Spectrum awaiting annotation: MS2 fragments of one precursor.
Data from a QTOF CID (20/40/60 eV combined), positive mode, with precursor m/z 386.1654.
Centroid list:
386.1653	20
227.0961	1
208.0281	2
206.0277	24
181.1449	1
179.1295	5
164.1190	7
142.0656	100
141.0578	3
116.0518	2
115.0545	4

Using [M+H]+, the arithmetic 386.1654 - 1.0073 gives 385.1581 Da for M.
Formula: C19H23N5O2S, +2.3 ppm, RDBE 11 (one of 87 candidates at 10 ppm).
Annotated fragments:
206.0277 C10H8NO2S+, loss of C9H16N4
179.1295 C9H15N4+, loss of C10H9NO2S
164.1190 C9H14N3+, loss of C10H10N2O2S
142.0656 C10H8N+, loss of C9H16N4O2S
141.0578 C10H7N+, loss of C9H17N4O2S
Rough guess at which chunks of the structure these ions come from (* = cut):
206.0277 *S(=O)(=O)Cc1cccc2cccnc12
179.1295 *NC1CCCn2nc(C(C)C)nc21
164.1190 *C1CCCn2nc(C(C)C)nc21
142.0656 *Cc1cccc2cccnc12
Verdict: CC(C)c1nc2n(n1)CCCC2NS(=O)(=O)Cc1cccc2cccnc12 (formula C19H23N5O2S).
